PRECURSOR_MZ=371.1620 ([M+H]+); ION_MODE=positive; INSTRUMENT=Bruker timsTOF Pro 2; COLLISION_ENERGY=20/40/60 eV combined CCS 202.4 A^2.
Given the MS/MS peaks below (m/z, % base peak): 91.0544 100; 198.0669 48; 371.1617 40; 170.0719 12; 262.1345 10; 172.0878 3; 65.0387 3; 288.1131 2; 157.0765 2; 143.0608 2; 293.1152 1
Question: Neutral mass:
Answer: 370.1542
Question: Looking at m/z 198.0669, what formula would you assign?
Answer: C11H8N3O+
Question: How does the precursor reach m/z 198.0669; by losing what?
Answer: C10H11N3
Question: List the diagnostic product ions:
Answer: 91.0544 = benzyl/tropylium
Question: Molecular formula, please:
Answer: C21H18N6O
Question: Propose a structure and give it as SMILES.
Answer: O=C(Nc1cnn(Cc2ccccc2)c1)c1ccc(Nc2ncccn2)cc1
